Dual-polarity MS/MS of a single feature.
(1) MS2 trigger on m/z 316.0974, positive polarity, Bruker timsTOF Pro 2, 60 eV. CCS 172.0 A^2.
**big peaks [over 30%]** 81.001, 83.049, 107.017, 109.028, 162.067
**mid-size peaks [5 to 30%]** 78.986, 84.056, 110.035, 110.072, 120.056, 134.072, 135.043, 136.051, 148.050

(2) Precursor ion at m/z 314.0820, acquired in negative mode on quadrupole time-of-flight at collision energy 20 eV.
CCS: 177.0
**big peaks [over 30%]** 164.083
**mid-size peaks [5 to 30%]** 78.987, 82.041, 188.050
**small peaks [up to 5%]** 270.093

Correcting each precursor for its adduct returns 315.0901 from 316.0974 as [M+H]+, 315.0893 from 314.0820 as [M-H]-.
1. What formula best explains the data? C12H17N3O5S
2. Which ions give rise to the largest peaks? from the [M-H]- precursor, 188.050 C6H10N3O2S-, 164.083 C8H10N3O-, 82.041 C3H4N3-, 78.987 CH3O2S-
3. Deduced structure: CS(=O)(=O)CCn1ccc(NC(=O)C2(C(=O)O)CCC2)n1
4. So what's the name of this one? 1-{[1-(2-methanesulfonylethyl)-1H-pyrazol-3-yl]carbamoyl}cyclobutane-1-carboxylic acid
